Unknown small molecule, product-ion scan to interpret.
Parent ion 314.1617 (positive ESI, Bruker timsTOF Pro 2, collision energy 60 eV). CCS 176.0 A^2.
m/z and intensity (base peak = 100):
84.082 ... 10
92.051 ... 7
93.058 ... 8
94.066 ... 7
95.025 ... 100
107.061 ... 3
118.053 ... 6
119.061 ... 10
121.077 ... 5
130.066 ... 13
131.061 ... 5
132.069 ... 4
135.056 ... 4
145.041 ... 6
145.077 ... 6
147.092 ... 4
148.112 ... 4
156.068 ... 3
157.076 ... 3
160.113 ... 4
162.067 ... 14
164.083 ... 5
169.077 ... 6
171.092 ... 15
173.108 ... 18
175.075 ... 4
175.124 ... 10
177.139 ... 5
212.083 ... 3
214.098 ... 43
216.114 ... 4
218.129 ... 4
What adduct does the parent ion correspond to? [M+H]+
Empirical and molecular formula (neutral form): C16H19N5O2
Best-matching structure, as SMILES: NC(=O)c1ccc(N2CCCCC2)c(NC(=O)c2cc[nH]n2)c1
